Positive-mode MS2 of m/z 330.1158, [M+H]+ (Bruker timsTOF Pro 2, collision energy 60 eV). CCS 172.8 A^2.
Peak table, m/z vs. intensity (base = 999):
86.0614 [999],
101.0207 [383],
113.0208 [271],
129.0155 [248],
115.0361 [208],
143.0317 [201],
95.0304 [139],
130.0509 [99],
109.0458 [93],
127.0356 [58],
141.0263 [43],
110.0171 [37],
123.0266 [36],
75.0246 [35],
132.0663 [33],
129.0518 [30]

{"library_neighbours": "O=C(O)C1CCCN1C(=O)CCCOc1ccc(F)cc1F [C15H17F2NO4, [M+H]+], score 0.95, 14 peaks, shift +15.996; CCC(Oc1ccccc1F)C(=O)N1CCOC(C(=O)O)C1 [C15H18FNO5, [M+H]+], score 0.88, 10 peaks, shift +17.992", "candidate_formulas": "C15H17F2NO5 (+3.2 ppm), C12H24ClNO5S (+6.5 ppm), C14H21ClN3O2P (+7.7 ppm), C12H17FN5O3P (+9.8 ppm); 56 CHNOPSFCl formulas within 10 ppm", "formula": "C15H17F2NO5", "precursor_ion": "C15H18F2NO5+", "fragments": "113.0208 C6H3F2+, 101.0207 C5H3F2+, 86.0614 C4H8NO+", "smiles": "O=C(O)C1COCCN1C(=O)CCCOc1ccc(F)cc1F", "name": "4-[4-(2,4-difluorophenoxy)butanoyl]morpholine-3-carboxylic acid"}
